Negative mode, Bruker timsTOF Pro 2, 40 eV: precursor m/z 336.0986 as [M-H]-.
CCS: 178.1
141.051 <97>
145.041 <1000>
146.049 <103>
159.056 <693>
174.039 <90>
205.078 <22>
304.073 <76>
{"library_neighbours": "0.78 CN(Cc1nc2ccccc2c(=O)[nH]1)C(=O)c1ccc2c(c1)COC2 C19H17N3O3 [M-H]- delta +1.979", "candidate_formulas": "C18H15N3O4 (-1.1 ppm), C10H17ClFN7O3 (-2.0 ppm), C15H16FN3O5 (-4.5 ppm), C17H20ClNO4 (-6.6 ppm), C8H22ClFN5O4P (-6.9 ppm); 71 CHNOPSFCl formulas within 10 ppm", "formula": "C18H15N3O4", "fragments": "159.056 C9H7N2O-; 146.049 C8H6N2O-; 145.041 C8H5N2O-", "rdbe": "13", "smiles": "COC(=O)c1ccccc1NC(=O)Cn1cnc2ccccc2c1=O"}
